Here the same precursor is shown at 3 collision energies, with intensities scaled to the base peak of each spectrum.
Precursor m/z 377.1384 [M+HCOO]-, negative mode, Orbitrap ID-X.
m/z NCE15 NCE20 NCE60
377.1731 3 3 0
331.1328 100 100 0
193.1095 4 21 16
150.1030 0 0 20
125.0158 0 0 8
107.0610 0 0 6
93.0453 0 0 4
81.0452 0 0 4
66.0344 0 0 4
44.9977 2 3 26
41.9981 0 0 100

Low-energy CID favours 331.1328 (C17H20ClN4O-), whereas high-energy CID favours 41.9981 (CNO-).
Fragments: 331.1328 C17H20ClN4O-, 193.1095 C9H13N4O-, 150.1030 C8H12N3-, 41.9981 CNO-
Formula: C17H21ClN4O
Smiles: C1CCN(C)C1c1cc(C(=O)NCCc2ccc(Cl)cc2)n[nH]1
